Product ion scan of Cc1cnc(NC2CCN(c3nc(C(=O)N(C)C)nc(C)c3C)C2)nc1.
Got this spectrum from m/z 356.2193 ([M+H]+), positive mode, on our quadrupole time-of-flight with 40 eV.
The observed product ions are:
>30%: 134.0725 [C7H8N3+]; 162.1036 [C9H12N3+]; 174.1035 [C10H12N3+]; 247.1561 [C13H19N4O+]; 255.1368 [C13H15N6+]; 283.1676 [C15H19N6+]; 356.2200 [C18H26N7O+] | 5-30%: 122.0726 [C6H8N3+]; 133.0779 [C8H9N2+]; 145.0770 [C9H9N2+]; 163.1009 [C8H11N4+]; 175.1021; 185.0832 [C10H9N4+]; 195.1251 [C9H15N4O+]; 207.1250 [C10H15N4O+]; 219.1250 [C11H15N4O+]
